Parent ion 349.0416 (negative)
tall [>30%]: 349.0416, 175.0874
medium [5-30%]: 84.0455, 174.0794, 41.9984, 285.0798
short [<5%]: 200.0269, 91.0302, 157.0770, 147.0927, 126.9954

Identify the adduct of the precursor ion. [M-H]-. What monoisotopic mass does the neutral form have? 350.0492. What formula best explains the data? C16H15ClN2O3S. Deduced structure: O=C1CCCN1c1cccc(NS(=O)(=O)c2cccc(Cl)c2)c1. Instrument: Orbitrap ID-X, MSn scans merged into one pseudo-MS2. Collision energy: merged NCE 20/40/60.
